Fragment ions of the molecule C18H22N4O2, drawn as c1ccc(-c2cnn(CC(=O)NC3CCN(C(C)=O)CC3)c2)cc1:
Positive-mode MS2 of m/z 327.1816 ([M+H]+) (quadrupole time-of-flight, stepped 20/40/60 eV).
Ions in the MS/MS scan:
84.0814 238 <C5H10N+>; 103.0548 56; 126.0919 115 <C7H12NO+>; 130.0656 66; 157.0769 276 <C10H9N2+>; 202.0984 57 <C11H12N3O+>; 285.1717 250 <C16H21N4O+>; 327.1822 999 <C18H23N4O2+>
